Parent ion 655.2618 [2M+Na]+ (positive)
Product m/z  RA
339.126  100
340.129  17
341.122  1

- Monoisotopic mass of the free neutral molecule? 316.1358
- Formula: C16H20N4OS
- PRECURSOR_FORMULA: C32H40N8NaO2S2+
- Annotate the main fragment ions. 339.126 C16H20N4NaOS+
- MS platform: Bruker timsTOF Pro 2
- Collision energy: 20 eV
- Collision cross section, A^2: 249.3
